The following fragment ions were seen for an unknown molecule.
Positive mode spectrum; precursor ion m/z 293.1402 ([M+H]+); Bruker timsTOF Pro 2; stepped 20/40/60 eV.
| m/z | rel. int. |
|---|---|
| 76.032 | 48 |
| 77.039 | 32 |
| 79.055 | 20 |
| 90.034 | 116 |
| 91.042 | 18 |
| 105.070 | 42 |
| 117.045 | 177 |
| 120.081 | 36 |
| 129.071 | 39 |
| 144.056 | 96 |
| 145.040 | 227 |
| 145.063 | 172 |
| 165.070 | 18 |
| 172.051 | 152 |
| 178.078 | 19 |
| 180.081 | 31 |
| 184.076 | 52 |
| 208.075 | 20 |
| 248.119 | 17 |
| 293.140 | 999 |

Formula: C17H16N4O
Smiles: Cc1ccc(C)c(NC(=O)c2cccc(-n3cncn3)c2)c1
Name: N-(2,5-dimethylphenyl)-3-(1H-1,2,4-triazol-1-yl)benzamide
